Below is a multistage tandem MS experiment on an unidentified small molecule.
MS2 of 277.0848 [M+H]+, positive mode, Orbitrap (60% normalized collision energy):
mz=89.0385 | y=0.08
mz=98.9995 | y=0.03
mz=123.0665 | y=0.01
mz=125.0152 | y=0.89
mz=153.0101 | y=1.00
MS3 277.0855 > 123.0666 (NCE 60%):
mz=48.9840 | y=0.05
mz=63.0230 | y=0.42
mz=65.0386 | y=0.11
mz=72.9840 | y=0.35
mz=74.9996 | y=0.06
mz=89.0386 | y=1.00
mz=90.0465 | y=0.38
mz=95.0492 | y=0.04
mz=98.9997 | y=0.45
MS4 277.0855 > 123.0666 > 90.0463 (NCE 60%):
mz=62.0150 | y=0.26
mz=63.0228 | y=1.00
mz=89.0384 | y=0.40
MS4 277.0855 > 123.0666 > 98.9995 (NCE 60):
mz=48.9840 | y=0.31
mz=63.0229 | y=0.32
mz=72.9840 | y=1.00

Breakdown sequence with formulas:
C13H14ClN4O+ -(C8H7ClO)-> C5H7N4+
1. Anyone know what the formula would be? C13H13ClN4O
2. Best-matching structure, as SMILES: n12cnnc1CN(C(=O)c1cccc(C)c1Cl)CC2
